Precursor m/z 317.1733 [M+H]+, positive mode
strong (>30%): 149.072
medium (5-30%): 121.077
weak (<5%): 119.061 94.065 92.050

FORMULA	C15H20N6O2
GROUPS	amide; pyridine
SMILES	CN(C)c1ccncc1C(=O)NCC1CCOC1c1ncn[nH]1
INSTRUMENT	Bruker timsTOF Pro 2
COLLISION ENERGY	40 eV
